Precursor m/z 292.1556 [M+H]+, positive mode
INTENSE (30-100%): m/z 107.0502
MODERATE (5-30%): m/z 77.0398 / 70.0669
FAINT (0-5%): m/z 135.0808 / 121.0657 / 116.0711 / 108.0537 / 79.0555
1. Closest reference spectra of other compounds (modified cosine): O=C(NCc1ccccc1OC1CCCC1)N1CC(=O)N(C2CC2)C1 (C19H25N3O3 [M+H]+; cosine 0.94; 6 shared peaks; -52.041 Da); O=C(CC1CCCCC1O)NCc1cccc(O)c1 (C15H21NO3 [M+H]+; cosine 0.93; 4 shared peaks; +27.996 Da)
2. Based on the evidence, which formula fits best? C16H21NO4
3. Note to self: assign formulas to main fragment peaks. 107.0502 C7H7O+; 77.0398 C6H5+; 70.0669 C4H8N+
4. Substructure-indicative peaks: 107.0502 = hydroxybenzyl, 77.0398 = phenyl, 70.0669 = pyrrolinium (proline/pyrrolidine immonium)
5. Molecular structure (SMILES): CCOc1ccc(CCC(=O)N2CCCC2C(=O)O)cc1
6. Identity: (2R)-1-[3-(4-ethoxyphenyl)propanoyl]pyrrolidine-2-carboxylic acid
7. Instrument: Bruker timsTOF Pro 2
8. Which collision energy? 60 eV
9. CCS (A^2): 170.5
